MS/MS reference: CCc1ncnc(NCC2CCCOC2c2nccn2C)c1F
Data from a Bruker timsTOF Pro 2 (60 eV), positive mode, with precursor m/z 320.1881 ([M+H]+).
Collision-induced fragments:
strong (>30%): 95.062 107.061 121.077 122.085 125.052 [C6H6FN2+] 133.077 149.108 154.078 [C7H9FN3+] 167.119 [C9H15N2O+]
medium (5-30%): 81.046 83.061 [C4H7N2+] 96.069 109.077 119.061 120.070 135.092 [C8H11N2+] 139.055 147.092 [C9H11N2+] 179.119 [C10H15N2O+]
Ion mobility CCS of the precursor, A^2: 173.7
